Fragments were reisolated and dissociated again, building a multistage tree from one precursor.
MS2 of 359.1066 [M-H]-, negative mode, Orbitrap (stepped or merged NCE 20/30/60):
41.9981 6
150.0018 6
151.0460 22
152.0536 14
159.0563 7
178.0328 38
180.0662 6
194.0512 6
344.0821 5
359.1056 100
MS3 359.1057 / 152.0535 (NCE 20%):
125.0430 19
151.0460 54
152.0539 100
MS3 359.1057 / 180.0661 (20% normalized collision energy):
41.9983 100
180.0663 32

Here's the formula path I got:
C18H19N2O4S-, minus C10H9NO4 gives C8H10NS-
C18H19N2O4S-, minus C9H9NOS gives C9H10NO3-
{"formula": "C18H20N2O4S", "smiles": "COc1ccc(C(=O)Nc2sc3c(c2C(N)=O)CCCC3)cc1OC"}
